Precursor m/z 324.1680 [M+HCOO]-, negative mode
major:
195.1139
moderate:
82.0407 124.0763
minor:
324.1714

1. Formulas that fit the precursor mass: C13H21N5O2 (+1.0 ppm), C10H22FN5O3 (-3.1 ppm), C8H22ClN9 (+4.0 ppm), C12H25NO6 (+5.8 ppm); 8 CHNOPSFCl formulas within 10 ppm
2. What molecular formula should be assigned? C13H21N5O2
3. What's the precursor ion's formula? C14H22N5O4-
4. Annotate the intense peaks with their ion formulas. 195.1139 C10H15N2O2-, 124.0763 C7H10NO-, 82.0407 C3H4N3-
5. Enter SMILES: Cn1nncc1C(=O)N1CCCCC1CC(=O)NCC
6. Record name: N-ethyl-2-[1-(1-methyl-1H-1,2,3-triazole-5-carbonyl)piperidin-2-yl]acetamide
7. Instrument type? Bruker timsTOF Pro 2
8. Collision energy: 20/40/60 eV combined
9. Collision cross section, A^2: 185.2
